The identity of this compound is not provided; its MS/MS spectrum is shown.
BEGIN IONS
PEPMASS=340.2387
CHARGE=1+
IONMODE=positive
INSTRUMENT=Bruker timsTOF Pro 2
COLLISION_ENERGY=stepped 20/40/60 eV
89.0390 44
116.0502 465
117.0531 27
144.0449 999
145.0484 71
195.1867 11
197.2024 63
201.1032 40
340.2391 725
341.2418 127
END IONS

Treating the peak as [M+H]+ leaves a neutral of 340.2387 - 1.0073 = 339.2314 Da.
18 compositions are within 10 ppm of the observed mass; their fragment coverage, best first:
C21H29N3O +1.1 ppm, 88%
C13H31ClFN7 +0.2 ppm, 60%
C14H26FN9 +5.6 ppm, 32%
C18H30FN3O2 -2.3 ppm, 8%
C16H29F4N3 +4.9 ppm, 6%
Assigned: C21H29N3O; ppm error +1.1; rings + double bonds 9.
Assign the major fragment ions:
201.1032 C12H13N2O+, loss of C9H17N
197.2024 C12H25N2+, loss of C9H5NO
144.0449 C9H6NO+, loss of C12H24N2
116.0502 C8H6N+, loss of C13H24N2O
Structural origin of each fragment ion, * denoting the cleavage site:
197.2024 *N1CCCN(CC2CCCCC2)CC1
144.0449 *C(=O)c1ccc2cc[nH]c2c1
116.0502 *c1ccc2cc[nH]c2c1
Verdict: [nH]1ccc2ccc(C(=O)N3CCCN(CC4CCCCC4)CC3)cc12 (formula C21H29N3O).
